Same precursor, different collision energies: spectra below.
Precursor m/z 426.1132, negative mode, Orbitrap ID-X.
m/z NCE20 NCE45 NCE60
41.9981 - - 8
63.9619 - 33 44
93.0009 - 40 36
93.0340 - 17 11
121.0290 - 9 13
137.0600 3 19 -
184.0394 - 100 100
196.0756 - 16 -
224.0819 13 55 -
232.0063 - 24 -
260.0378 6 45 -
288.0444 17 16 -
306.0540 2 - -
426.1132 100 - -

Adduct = [M-H]-
Fragments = 288.0444 C13H10N3O3S-, 121.0290 C7H5O2-, 93.0340 C6H5O-, 93.0009 C2H5O2S-, 63.9619 O2S-
Formula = C21H21N3O5S
Smiles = CCS(=O)(=O)c1ccc(-c2ccc(NC(=O)c3c(OC)cccc3OC)cc2)nn1
